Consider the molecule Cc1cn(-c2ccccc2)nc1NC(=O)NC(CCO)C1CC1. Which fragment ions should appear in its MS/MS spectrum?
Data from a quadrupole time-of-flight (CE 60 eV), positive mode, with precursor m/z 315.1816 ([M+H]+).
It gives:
77.038(89) / 79.054(80) / 81.069(35) / 91.053(30) / 100.076(16) / 103.054(16) / 104.049(17) / 105.070(44) / 117.057(100) / 119.060(17) / 128.049(36) / 130.066(65) / 131.061(17) / 131.085(31) / 132.082(18) / 142.052(19) / 155.060(18) / 157.077(36) / 172.088(31) / 200.081(55)
